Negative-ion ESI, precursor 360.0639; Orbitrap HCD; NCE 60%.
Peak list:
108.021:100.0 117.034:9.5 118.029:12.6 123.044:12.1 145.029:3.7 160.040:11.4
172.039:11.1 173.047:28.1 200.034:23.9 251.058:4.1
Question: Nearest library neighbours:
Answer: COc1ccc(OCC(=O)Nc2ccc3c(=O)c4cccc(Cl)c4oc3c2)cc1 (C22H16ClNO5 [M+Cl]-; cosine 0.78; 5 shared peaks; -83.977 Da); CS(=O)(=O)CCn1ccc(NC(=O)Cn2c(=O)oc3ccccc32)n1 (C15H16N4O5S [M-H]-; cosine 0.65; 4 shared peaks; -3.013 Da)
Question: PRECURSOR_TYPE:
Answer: [M+Cl]-
Question: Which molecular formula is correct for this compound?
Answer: C18H15NO5
Question: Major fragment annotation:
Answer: 200.034 C11H6NO3-; 117.034 C8H5O-
Question: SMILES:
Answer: COc1ccc(OCC(=O)Nc2cc(=O)oc3ccccc23)cc1
